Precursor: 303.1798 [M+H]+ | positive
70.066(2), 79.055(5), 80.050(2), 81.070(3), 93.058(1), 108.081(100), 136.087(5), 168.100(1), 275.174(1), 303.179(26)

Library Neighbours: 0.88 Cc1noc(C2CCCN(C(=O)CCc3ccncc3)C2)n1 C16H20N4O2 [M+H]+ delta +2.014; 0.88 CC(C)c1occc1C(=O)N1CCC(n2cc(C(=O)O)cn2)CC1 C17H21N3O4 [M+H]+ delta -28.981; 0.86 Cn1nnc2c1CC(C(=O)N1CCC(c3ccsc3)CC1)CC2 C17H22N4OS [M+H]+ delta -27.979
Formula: C14H21F3N4
Smiles: FC(F)(F)C1CCCCCN1Cc1cn(C2CCC2)nn1
Instrument: Bruker timsTOF Pro 2
Collision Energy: 20 eV
Ccs: 168.0
